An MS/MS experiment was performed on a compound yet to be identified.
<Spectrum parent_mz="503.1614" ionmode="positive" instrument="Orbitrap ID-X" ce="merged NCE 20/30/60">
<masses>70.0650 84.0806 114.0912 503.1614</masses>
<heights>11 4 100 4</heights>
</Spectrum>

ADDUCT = [M+H]+
FORMULA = C25H28Cl2N4O3
SMILES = CCCC(NC(=O)C(C#N)=Cc1nc(Cl)ccc1Cl)c1ccc(OCCN2CCOCC2)cc1
